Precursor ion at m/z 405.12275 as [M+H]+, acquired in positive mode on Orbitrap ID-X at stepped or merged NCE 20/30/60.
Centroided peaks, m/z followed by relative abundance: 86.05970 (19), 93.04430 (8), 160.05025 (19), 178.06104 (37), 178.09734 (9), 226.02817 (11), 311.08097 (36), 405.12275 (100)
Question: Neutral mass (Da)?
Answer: 404.1154
Question: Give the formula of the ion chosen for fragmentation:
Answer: C18H21N4O5S+
Question: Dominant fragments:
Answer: 311.08097 C12H15N4O4S+; 178.06104 C8H8N3O2+; 86.05970 C4H8NO+
Question: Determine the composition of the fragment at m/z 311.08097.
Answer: C12H15N4O4S+
Question: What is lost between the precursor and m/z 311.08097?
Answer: C6H6O
Question: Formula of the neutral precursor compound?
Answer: C18H20N4O5S
Question: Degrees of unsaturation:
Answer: 11
Question: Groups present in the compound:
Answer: sulfonamide, benzene ring, pyridine, morpholine
Question: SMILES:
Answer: O=c1n(CCOc2ccccc2)nc2ccc(S(=O)(=O)N3CCOCC3)cn12
